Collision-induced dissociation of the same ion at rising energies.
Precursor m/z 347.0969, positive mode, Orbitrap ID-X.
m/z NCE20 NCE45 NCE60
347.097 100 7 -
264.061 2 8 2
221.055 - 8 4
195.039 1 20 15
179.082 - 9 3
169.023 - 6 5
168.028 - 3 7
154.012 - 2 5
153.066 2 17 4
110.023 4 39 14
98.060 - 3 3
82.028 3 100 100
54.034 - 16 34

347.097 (C16H16FN4O2S+) is most intense at low collision energy but is overtaken by 82.028 (C4H4NO+) at high collision energy.
Which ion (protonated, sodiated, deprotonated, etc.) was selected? [M+H]+. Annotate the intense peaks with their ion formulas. 195.039 C9H8FN2S+; 153.066 C7H9N2O2+; 110.023 C5H4NO2+; 82.028 C4H4NO+; 54.034 C3H4N+. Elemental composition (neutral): C16H15FN4O2S. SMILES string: n1c(N2CCN(C(=O)c3cc(C)on3)CC2)sc2cc(F)ccc12.
